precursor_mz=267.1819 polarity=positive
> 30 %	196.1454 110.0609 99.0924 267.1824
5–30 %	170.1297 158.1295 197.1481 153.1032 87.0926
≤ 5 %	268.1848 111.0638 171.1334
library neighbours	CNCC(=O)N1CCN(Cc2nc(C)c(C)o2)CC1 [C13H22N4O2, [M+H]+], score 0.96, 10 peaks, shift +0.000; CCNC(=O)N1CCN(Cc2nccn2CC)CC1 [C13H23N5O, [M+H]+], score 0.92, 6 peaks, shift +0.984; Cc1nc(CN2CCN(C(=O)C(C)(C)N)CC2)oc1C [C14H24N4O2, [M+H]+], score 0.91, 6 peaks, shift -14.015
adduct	[M+H]+
neutral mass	266.1743
candidate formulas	C13H22N4O2 (+1.3 ppm), C10H23FN4O3 (-3.0 ppm), C8H23ClN8 (+4.5 ppm), C11H27N2O3P (-4.9 ppm), C12H27ClN2O2 (-5.6 ppm); 6 CHNOPSFCl formulas within 10 ppm
formula	C13H22N4O2
precursor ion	C13H23N4O2+
smiles	Cc1nc(CN2CCN(C(=O)C(C)N)CC2)oc1C
instrument	Bruker timsTOF Pro 2
collision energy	stepped 20/40/60 eV
ccs	159.4
